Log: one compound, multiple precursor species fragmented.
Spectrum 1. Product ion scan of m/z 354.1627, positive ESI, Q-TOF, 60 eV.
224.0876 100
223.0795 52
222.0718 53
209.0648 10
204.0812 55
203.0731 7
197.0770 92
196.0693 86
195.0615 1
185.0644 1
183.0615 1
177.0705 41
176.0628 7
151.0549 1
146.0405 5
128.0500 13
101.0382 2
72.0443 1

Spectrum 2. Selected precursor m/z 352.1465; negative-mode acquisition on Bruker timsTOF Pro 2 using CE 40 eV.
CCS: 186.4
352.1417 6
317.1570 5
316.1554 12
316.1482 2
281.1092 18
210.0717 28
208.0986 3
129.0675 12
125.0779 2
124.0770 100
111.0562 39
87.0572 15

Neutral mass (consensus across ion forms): 353.1554 from 354.1627 as [M+H]+, 353.1538 from 352.1465 as [M-H]-
Formula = C20H20FN3O2
Fragments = from the [M-H]- precursor, 281.1092 C17H14FN2O-, 210.0717 C14H9FN-, 129.0675 C5H9N2O2-, 111.0562 C5H7N2O-, 87.0572 C3H7N2O-
Smiles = NC(=O)CCNC(=O)CCc1c(-c2ccccc2)[nH]c2ccc(F)cc12
Name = N-(2-carbamoylethyl)-3-(5-fluoro-2-phenyl-1H-indol-3-yl)propanamide
